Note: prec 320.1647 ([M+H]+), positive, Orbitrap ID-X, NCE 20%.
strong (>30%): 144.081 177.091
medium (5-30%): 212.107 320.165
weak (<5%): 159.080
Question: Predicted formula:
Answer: C21H21NO2
Question: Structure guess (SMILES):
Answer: COc1ccc(CCCC(=O)Nc2ccc3ccccc3c2)cc1
